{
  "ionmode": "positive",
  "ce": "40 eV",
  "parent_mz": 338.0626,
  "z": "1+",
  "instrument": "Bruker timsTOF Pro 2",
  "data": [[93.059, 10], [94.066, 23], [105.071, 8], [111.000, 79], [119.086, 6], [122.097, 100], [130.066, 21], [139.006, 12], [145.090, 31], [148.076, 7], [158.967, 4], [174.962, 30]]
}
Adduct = [M+H]+
Candidate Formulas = C12H15ClF2N3O2P (-1.6 ppm), C16H16ClNO3S (+4.1 ppm), C12H6F3N7O2 (+5.4 ppm), C11H16ClF4NO2S (+8.0 ppm), C10H21ClFNO4S2 (-9.3 ppm); 97 CHNOPSFCl formulas within 10 ppm
Formula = C16H16ClNO3S
Precursor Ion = C16H17ClNO3S+
Fragments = 174.962 C6H4ClO2S+; 145.090 C10H11N+; 122.097 C8H12N+; 111.000 C6H4Cl+; 94.066 C6H8N+
Smiles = CCc1ccc(NC(=O)CS(=O)(=O)c2ccc(Cl)cc2)cc1
